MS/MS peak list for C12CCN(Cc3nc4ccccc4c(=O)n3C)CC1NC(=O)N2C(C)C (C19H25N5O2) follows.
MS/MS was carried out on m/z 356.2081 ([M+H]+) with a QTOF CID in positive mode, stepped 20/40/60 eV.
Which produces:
+++ (> 30 %): m/z 196.145 356.209
++ (5–30 %): m/z 70.066 82.066 111.056 139.087 161.072
+ (≤ 5 %): m/z 84.082 96.045 98.097 111.092 112.112 153.103 154.099
